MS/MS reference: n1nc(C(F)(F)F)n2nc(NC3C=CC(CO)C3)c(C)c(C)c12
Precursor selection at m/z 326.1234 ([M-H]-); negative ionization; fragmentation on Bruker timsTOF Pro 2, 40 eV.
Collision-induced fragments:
188.044: 999, 230.066: 912, 214.047: 407, 215.054: 127, 145.052: 106, 213.039: 93
